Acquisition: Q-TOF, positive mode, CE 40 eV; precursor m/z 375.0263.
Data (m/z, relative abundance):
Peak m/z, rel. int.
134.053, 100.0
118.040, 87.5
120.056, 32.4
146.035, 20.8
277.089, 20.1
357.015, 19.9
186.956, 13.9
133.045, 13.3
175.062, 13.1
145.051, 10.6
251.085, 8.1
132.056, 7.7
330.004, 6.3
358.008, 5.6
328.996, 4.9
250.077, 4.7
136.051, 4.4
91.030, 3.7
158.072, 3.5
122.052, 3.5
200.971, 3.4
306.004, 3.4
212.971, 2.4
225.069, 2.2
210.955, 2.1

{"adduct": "[M+H]+", "neutral_mass": "374.0179", "formula": "C16H12BrFN4O", "groups": "amide, benzene ring, imidazole, aryl fluoride, aryl bromide", "smiles": "O=C(NC1CC1c1ccc(Br)c(F)c1)c1nccn2ccnc12"}
